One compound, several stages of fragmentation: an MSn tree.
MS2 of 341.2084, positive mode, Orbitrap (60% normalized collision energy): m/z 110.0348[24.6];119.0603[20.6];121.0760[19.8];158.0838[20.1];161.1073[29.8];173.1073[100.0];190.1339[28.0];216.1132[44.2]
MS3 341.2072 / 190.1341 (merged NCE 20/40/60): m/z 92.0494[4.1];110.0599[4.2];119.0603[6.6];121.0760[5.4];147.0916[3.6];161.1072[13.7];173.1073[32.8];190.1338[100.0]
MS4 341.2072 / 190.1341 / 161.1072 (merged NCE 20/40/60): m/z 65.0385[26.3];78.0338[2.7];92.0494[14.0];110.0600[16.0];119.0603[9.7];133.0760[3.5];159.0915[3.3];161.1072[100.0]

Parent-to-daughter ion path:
C18H25N6O+, minus C7H9N3O gives C11H16N3+, minus CH3N gives C10H13N2+
What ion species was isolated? [M+H]+
Identify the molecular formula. C18H24N6O
Best-matching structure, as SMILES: CC(C)n1cc(NC(=O)N2Cc3ncccc3N3CCCC3C2)cn1
